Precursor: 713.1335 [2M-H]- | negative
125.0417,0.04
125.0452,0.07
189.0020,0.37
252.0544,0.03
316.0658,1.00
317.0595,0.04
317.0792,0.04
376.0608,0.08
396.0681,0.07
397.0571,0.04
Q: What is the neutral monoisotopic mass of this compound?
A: 357.0692
Q: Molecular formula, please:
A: C15H14ClF2N3O3
Q: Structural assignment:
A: Cc1noc(C2OCCC2CNC(=O)c2cc(F)c(Cl)cc2F)n1
Q: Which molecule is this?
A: 4-chloro-2,5-difluoro-N-{[(2S,3S)-2-(3-methyl-1,2,4-oxadiazol-5-yl)oxolan-3-yl]methyl}benzamide
Q: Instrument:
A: Bruker timsTOF Pro 2
Q: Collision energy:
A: 20/40/60 eV combined
Q: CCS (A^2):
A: 267.0
